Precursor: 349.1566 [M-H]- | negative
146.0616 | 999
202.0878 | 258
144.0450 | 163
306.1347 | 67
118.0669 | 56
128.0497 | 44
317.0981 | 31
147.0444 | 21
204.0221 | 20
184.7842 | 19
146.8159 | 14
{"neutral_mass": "350.1630", "formula": "C21H22N2O3", "precursor_ion": "C21H21N2O3-", "fragments": "202.0878 C12H12NO2-; 146.0616 C9H8NO-; 144.0450 C9H6NO-", "rdbe": "12", "smiles": "O=C(CCN1C(=O)CCc2ccccc21)NC1c2ccccc2CC1O", "instrument": "Bruker timsTOF Pro 2", "collision_energy": "20/40/60 eV combined", "ccs": "191.9"}
